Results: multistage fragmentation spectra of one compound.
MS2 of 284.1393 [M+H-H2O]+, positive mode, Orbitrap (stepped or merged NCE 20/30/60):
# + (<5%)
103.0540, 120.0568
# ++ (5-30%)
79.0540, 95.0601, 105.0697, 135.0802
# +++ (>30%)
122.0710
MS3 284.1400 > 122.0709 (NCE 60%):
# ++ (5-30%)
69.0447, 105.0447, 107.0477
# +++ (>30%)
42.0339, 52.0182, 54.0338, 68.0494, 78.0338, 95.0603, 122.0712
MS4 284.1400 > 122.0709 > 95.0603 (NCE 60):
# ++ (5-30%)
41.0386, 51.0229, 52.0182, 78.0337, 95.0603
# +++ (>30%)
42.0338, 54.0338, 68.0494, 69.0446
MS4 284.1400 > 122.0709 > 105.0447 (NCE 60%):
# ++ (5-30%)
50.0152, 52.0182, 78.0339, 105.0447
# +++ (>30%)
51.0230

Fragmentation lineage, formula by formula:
C16H18N3O2+ -(C10H10O2)-> C6H8N3+ -(CHN)-> C5H7N2+
C16H18N3O2+ -(C10H10O2)-> C6H8N3+ -(H3N)-> C6H5N2+
{"formula": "C16H19N3O3", "smiles": "CCc1onc(C)c1NC(=O)N1CCc2ccc(O)cc2C1"}
